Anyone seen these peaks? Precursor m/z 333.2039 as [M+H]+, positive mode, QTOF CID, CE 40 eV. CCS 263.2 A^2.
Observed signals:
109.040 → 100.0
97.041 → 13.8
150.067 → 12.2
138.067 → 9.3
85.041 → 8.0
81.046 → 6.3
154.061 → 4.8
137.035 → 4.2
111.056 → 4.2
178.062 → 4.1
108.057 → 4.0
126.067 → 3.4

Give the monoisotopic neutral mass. 332.1961. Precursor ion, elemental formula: C16H25N6O2+. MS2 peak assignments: 150.067 C7H8N3O+; 109.040 C5H5N2O+; 97.041 C4H5N2O+; 85.041 C3H5N2O+; 81.046 C4H5N2+. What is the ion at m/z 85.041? C3H5N2O+. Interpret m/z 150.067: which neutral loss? C9H17N3O. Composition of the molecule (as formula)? C16H24N6O2. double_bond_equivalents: 8. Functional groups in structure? amide, long alkyl chain. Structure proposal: Cc1nnc(Cn2nnc(C(=O)NC3CCCCCCC3)c2C)o1.
